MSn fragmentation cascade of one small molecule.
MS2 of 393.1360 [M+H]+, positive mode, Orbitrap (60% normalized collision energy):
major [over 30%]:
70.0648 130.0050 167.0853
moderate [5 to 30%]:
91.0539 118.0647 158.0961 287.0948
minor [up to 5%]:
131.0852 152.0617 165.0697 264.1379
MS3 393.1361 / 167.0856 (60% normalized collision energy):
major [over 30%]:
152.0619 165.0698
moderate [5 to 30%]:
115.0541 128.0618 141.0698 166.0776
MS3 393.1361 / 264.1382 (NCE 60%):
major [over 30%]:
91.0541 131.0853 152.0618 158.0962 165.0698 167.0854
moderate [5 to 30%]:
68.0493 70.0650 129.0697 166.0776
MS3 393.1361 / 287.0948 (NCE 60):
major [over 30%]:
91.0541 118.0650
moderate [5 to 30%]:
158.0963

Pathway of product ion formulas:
C23H22ClN2O2+, minus C10H11ClN2O2 gives C13H11+
C23H22ClN2O2+, minus C5H4ClNO gives C18H18NO+
C23H22ClN2O2+, minus C7H6O gives C16H16ClN2O+
Question: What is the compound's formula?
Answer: C23H21ClN2O2
Question: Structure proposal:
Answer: O=C(C(c1ccccc1)c1ccccc1)N1CCC(Oc2ccncc2Cl)C1
